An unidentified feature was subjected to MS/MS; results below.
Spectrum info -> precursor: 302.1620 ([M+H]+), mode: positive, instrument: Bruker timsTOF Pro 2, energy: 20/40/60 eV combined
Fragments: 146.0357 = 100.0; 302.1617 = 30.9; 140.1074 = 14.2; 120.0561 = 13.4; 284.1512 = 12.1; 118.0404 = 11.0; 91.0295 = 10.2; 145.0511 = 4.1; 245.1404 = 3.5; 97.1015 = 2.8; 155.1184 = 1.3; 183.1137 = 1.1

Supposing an [M+H]+ ion, M works out to 302.1620 - 1.0073 = 301.1547 Da.
We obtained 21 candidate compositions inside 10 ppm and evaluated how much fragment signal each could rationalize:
C10H22F3N5S -0.3 ppm, 70%
C12H20FN5O3 -1.0 ppm, 91%
C13H24N3O3P -2.7 ppm, 94%
C15H19N5O2 +2.8 ppm, 100%
C10H20ClN9 +5.7 ppm, 84%
The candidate C15H19N5O2 wins on explained fragment intensity; error +2.8 ppm, RDBE 9.
Peak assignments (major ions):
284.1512 C15H18N5O+, loss of water (H2O)
245.1404 C13H17N4O+, loss of C2H3NO
146.0357 C7H4N3O+, loss of C8H16N2O
145.0511 C7H5N4+, loss of C8H15NO2
140.1074 C8H14NO+, loss of C7H6N4O
120.0561 C6H6N3+, loss of C9H14N2O2
118.0404 C6H4N3+, loss of C9H16N2O2
Best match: CCC1(CC)CNC(=O)C1NC(=O)c1cnc2cccnn12 [C15H19N5O2]
